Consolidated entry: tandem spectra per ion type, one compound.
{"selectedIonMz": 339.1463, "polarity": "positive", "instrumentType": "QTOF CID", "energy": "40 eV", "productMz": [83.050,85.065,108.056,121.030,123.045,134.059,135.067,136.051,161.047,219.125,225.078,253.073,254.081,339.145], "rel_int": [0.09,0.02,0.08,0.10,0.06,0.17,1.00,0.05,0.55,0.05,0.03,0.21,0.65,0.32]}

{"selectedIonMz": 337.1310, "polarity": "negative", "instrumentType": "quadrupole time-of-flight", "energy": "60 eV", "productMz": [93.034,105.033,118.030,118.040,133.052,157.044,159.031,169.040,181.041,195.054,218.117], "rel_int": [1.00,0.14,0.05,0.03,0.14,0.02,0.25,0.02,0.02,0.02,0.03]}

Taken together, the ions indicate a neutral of 338.1390 from 339.1463 as [M+H]+, 338.1383 from 337.1310 as [M-H]-.
Formula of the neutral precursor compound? C18H18N4O3. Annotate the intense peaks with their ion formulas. from the [M-H]- precursor, 159.031 C7H3N4O-, 133.052 C6H5N4-, 118.030 C7H4NO-, 105.033 C7H5O-, 93.034 C6H5O-. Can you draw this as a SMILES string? O=C(Nc1ccc2nncn2c1)c1ccccc1OCC1CCCO1.
